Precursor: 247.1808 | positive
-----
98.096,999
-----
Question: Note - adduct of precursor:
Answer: [M+H]+
Question: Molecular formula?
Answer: C15H22N2O
Question: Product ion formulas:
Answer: 98.096 C6H12N+
Question: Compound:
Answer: mepivacaine
Question: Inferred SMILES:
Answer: Cc1cccc(C)c1NC(=O)C1CCCCN1C
Question: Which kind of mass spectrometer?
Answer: Orbitrap ID-X
Question: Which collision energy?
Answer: 30% (normalized)
